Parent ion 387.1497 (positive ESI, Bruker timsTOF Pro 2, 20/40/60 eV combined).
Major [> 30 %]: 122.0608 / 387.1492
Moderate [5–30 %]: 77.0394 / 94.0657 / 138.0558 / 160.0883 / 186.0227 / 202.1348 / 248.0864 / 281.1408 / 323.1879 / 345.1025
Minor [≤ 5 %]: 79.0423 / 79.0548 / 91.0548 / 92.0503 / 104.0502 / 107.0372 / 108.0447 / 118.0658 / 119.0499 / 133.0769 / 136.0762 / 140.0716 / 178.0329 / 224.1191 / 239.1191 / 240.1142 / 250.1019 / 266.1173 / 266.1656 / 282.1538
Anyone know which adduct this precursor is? [M+H]+
Proposed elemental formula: C19H22N4O3S
Resolved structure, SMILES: CCCn1c(-c2cccc(C)c2)nnc1S(=O)(=O)Cc1cccc(OC)n1
